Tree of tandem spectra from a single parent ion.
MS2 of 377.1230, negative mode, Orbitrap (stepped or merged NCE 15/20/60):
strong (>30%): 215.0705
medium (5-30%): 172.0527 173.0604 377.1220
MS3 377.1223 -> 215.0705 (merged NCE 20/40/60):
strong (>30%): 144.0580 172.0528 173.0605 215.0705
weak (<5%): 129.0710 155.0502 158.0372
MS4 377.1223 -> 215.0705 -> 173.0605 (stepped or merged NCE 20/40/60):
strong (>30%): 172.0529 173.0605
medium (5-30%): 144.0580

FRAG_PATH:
C19H21O8- -(C6H10O5)-> C13H11O3- -(C2H2O)-> C11H9O2-
- So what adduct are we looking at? [M-H]-
- Which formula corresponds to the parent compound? C19H22O8
- Propose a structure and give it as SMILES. CC(=O)c1c(C)cc2cccc(O)c2c1OC1OC(CO)C(O)C(O)C1O
